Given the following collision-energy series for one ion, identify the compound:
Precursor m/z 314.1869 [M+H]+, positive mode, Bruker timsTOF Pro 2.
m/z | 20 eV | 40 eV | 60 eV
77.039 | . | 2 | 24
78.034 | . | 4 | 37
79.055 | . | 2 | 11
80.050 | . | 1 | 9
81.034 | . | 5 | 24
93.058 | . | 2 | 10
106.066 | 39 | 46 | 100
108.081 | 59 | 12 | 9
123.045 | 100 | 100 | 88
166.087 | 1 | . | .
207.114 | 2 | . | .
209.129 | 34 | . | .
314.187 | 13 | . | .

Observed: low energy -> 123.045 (C7H7O2+) base peak; high energy -> 106.066 (C7H8N+) base peak.
FRAGMENTS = 209.129 C11H17N2O2+, 123.045 C7H7O2+, 108.081 C7H10N+, 106.066 C7H8N+, 81.034 C5H5O+, 79.055 C6H7+, 78.034 C5H4N+, 77.039 C6H5+
FORMULA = C18H23N3O2
SMILES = Cc1cc(C(=O)N2CCN(C(C)c3cccnc3)CC2)c(C)o1
